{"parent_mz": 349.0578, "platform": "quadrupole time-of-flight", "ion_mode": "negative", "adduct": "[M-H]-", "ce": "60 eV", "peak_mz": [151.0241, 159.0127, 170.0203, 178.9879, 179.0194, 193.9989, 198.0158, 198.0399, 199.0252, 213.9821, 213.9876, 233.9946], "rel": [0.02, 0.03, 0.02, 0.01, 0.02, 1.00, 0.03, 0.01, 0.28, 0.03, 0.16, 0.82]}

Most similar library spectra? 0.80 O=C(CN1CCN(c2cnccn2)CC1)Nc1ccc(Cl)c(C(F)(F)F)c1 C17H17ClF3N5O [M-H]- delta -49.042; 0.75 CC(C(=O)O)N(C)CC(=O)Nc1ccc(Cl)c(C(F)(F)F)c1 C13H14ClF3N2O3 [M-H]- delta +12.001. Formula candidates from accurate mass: C11H24Cl2N2O2S2 (-1.6 ppm), C14H14ClF3N2O3 (+1.6 ppm), C13H16ClFN2O6 (-8.6 ppm); 132 CHNOPSFCl formulas within 10 ppm. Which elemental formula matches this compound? C14H14ClF3N2O3. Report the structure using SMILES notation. CN(CC(=O)Nc1ccc(Cl)c(C(F)(F)F)c1)C1CCOC1=O.
